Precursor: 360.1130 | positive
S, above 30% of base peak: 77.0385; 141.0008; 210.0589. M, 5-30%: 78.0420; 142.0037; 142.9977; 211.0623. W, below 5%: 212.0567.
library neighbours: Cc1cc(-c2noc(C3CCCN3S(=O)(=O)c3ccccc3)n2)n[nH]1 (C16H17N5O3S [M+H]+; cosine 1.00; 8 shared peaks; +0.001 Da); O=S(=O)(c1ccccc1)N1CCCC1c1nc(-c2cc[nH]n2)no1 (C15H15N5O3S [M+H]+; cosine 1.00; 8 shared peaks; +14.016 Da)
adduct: [M+H]+
formula: C16H17N5O3S
fragments: 210.0589 C10H12NO2S+; 141.0008 C6H5O2S+; 77.0385 C6H5+
diagnostic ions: 77.0385 = phenyl
rdbe: 11
smiles: Cc1c[nH]nc1-c1noc(C2CCCN2S(=O)(=O)c2ccccc2)n1
instrument: Bruker timsTOF Pro 2
collision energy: 40 eV
ccs: 180.3
